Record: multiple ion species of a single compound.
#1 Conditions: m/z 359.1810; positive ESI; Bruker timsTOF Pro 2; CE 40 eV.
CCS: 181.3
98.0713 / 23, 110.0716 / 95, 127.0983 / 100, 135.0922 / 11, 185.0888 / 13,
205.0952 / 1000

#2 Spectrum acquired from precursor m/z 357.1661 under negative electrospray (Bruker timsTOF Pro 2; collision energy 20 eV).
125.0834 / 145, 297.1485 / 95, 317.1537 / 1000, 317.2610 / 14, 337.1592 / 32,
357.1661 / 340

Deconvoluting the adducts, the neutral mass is 358.1737 from 359.1810 as [M+H]+, 358.1734 from 357.1661 as [M-H]-.
formula: C15H21F3N6O
fragments: from the [M-H]- precursor, 337.1592 C15H19F2N6O-; 317.1537 C15H18FN6O-; 297.1485 C15H17N6O-; 125.0834 C5H9N4-
smiles: Cc1nc(CCNC(=O)C(C)c2c(C)nn(CC(F)(F)F)c2C)n[nH]1
